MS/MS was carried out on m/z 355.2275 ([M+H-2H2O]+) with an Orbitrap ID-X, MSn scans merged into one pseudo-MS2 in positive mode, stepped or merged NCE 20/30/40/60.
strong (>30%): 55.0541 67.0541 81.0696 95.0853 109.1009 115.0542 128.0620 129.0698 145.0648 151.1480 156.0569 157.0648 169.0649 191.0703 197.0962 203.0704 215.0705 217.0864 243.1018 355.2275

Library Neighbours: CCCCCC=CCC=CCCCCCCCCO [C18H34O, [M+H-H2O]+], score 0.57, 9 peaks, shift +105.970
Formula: C23H34O5
Smiles: CCCCCC(O)CCC1C(O)CC2Cc3c(cccc3OCC(=O)O)CC21
Name: Treprostinil
